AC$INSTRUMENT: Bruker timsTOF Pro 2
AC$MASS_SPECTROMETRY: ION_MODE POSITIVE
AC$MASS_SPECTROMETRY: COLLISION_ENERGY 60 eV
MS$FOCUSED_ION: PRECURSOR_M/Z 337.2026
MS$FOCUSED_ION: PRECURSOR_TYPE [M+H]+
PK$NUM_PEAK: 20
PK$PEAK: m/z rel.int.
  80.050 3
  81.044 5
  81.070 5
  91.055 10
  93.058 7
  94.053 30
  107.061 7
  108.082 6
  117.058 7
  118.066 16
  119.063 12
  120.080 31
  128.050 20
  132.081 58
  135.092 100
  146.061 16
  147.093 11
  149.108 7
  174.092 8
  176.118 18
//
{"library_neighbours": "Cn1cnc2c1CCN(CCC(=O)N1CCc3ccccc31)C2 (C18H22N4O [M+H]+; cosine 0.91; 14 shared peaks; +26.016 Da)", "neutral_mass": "336.1950", "formula": "C20H24N4O", "fragments": "176.118 C10H14N3+, 146.061 C9H8NO+, 135.092 C8H11N2+, 132.081 C9H10N+, 128.050 C9H6N+, 120.080 C8H10N+, 118.066 C8H8N+, 94.053 C5H6N2+", "diagnostic_ions": "91.055 = benzyl/tropylium", "smiles": "O=C(CCN1CCc2c(ncn2C2CC2)C1)N1CCc2ccccc21"}
